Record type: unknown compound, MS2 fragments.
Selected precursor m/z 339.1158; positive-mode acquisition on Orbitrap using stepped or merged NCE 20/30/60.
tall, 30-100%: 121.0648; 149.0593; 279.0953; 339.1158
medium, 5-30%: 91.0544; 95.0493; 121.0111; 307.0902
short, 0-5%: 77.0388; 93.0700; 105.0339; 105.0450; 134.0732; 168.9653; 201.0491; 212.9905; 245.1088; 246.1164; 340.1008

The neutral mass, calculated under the [M+H]+ assumption, is 339.1158 - 1.0073 = 338.1085 Da.
5 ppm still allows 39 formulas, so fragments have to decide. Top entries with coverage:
C9H16F2N8O2S +0.1 ppm, 99%
C19H18N2O2S -1.1 ppm, 99%
C10H20FN6O2PS -1.4 ppm, 99%
C16H19FN2O3S -4.5 ppm, 99%
Tie-break: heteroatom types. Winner C19H18N2O2S (-1.1 ppm, RDBE 12); runner-up C9H16F2N8O2S needs more element kinds.
Fragments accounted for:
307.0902 C18H15N2OS+, loss of methanol (CH4O)
279.0953 C17H15N2S+, loss of C2H4O2
149.0593 C9H9O2+, loss of C10H10N2S
121.0648 C8H9O+, loss of C11H10N2OS
121.0111 C7H5S+, loss of C12H14N2O2
93.0700 C7H9+, loss of C12H10N2O2S
91.0544 C7H7+, loss of C12H12N2O2S; benzyl/tropylium
Rough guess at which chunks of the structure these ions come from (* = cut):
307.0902 *C(=O)C(Sc1nc2c(cc1C#N)CCCC2)c1ccccc1
279.0953 *C(Sc1nc2c(cc1C#N)CCCC2)c1ccccc1
149.0593 *C(C(=O)OC)c1ccccc1
121.0648 *C(=O)C(*)c1ccccc1
All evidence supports C19H18N2O2S with the connectivity COC(=O)C(Sc1nc2c(cc1C#N)CCCC2)c1ccccc1.
